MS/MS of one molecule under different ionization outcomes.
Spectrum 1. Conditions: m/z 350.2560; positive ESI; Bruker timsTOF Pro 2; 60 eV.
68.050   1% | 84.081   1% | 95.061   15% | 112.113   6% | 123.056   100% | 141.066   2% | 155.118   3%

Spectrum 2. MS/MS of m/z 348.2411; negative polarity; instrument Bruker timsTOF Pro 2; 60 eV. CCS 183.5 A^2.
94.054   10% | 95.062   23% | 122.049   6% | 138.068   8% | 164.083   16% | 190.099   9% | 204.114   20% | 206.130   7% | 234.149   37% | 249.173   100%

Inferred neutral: 349.2487 from 350.2560 as [M+H]+, 349.2484 from 348.2411 as [M-H]-
What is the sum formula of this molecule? C18H31N5O2
Which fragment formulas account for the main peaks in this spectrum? from the [M+H]+ precursor, 123.056 C6H7N2O+; 112.113 C7H14N+; 95.061 C5H7N2+
Propose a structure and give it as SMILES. CCc1nc(C(=O)N2CCCC(C(C)NC(=O)NC(C)(C)C)C2)c[nH]1
